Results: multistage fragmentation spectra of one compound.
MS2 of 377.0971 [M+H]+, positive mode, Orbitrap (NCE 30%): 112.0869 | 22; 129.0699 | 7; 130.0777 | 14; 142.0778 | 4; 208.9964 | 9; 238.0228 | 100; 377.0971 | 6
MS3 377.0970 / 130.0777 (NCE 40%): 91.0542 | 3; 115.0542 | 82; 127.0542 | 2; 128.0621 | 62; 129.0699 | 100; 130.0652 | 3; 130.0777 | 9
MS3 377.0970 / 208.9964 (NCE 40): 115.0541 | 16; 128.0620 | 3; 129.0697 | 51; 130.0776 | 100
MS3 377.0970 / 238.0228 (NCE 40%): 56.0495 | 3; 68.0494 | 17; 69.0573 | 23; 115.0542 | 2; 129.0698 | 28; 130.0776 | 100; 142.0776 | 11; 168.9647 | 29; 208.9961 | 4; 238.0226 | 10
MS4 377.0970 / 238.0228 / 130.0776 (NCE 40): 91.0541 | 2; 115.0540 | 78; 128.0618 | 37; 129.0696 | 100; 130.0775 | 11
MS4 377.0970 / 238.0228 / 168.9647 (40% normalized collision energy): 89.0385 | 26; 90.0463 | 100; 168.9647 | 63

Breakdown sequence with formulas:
C17H22BrN4O+, minus C7H12BrN4O gives C10H10+
C17H22BrN4O+, minus C7H12N4O gives C10H10Br+
C17H22BrN4O+, minus C6H9N3O gives C11H13BrN+, minus CH3BrN gives C10H10+
C17H22BrN4O+, minus C6H9N3O gives C11H13BrN+, minus C4H7N gives C7H6Br+
{"formula": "C17H21BrN4O", "smiles": "Cc1n[nH]c(C)c1NC(=O)CN1CCCC1c1cccc(Br)c1", "name": "2-[2-(3-bromophenyl)pyrrolidin-1-yl]-N-(3,5-dimethyl-1H-pyrazol-4-yl)acetamide"}
